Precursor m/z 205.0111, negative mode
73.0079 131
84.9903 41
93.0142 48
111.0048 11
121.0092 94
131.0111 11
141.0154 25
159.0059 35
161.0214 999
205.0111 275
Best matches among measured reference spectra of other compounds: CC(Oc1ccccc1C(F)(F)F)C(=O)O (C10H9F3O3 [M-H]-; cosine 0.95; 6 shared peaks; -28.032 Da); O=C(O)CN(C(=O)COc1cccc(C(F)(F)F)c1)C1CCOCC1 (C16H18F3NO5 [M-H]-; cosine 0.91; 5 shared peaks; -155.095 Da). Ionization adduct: [M-H]-. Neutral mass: 206.0191. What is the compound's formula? C8H5F3O3. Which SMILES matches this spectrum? FC(F)(F)c1cc(O)cc(C(=O)O)c1. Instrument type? Orbitrap ID-X. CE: stepped or merged NCE 20/30/60.
